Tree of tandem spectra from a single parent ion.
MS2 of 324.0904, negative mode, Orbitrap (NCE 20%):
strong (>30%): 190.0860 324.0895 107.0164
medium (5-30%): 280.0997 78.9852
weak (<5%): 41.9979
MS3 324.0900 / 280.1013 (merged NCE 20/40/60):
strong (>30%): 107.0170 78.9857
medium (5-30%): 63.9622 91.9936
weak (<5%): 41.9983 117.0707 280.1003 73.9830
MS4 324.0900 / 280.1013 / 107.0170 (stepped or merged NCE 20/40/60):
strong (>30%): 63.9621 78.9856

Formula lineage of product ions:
C15H18NO5S-, minus CO2 gives C14H18NO3S-, minus C11H11NO gives C3H7O2S-
Adduct	[M-H]-
Formula	C15H19NO5S
Smiles	CC(C(=O)N1CC(C(=O)O)C(c2ccccc2)C1)S(C)(=O)=O
